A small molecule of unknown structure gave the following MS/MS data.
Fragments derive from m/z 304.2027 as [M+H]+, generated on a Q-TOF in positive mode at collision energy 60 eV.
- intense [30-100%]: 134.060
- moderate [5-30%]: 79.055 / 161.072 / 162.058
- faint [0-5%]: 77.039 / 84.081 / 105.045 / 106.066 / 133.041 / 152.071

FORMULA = C17H25N3O2
RDBE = 7
GROUPS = amide, tertiary amine, pyridine, pyrrolidine
SMILES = CC(CNC(=O)c1cc2c(cn1)OCCC2)CN1CCCC1
